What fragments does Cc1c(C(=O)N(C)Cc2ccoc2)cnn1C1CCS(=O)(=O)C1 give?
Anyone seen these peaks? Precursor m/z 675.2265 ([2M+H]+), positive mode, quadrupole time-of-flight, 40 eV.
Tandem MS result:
#1 338.117, 999
